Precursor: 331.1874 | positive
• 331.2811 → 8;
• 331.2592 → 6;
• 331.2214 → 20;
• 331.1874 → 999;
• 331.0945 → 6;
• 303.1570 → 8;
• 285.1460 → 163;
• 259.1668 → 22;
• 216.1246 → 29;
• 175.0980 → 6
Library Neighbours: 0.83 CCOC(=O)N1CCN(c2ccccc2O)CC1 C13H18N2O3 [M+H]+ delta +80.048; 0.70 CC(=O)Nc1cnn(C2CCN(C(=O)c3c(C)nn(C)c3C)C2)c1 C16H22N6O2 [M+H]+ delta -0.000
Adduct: [M+H]+
Formula: C16H22N6O2
Fragments: 285.1460 C14H17N6O+
Rdbe: 9
Smiles: CCOC(=O)N1CCN(c2nccnc2-n2nc(C)cc2C)CC1
Instrument: Orbitrap ID-X
Collision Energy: 20% (normalized)
